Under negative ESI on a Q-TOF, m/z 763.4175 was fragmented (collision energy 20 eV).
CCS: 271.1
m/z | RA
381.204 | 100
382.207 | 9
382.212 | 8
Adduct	[2M-H]-
Formula	C20H26N6O2
Precursor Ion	C40H51N12O4-
Fragments	381.204 C20H25N6O2-
